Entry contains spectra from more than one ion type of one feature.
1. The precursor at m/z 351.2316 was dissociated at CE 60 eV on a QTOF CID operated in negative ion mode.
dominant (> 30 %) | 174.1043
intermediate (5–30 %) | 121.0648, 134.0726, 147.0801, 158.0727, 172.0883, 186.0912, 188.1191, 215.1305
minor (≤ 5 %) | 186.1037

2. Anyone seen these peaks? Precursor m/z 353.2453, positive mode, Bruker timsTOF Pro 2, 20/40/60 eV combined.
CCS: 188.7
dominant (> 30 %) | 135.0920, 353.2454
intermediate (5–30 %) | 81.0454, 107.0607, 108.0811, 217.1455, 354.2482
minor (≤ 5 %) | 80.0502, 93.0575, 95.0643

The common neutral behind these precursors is 352.2389 from 351.2316 as [M-H]-; 352.2380 from 353.2453 as [M+H]+.
- Determine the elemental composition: C20H28N6
- Write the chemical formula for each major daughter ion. from the [M+H]+ precursor, 217.1455 C12H17N4+, 135.0920 C8H11N2+, 108.0811 C7H10N+, 107.0607 C6H7N2+, 81.0454 C4H5N2+
- SMILES: c1cc(CN2CC(c3nc(C4CC4)n[nH]3)C(C3CC3)C2)n(CC2CC2)n1
